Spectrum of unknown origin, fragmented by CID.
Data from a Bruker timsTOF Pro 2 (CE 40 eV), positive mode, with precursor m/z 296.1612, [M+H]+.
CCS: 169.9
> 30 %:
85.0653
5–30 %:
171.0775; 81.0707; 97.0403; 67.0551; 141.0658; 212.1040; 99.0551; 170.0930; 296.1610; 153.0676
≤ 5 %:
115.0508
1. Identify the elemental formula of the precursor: C14H22N3O4+
2. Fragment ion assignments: 97.0403 C4H5N2O+; 85.0653 C5H9O+; 81.0707 C6H9+
3. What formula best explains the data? C14H21N3O4
4. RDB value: 6
5. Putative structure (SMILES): Cc1nnc(COC2CN(C(=O)CC3CCCCO3)C2)o1
